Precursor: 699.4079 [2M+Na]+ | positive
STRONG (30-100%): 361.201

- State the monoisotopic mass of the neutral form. 338.2107
- Which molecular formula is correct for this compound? C20H26N4O
- Instrument: Bruker timsTOF Pro 2
- Which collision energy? 20/40/60 eV combined
- CCS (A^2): 263.1
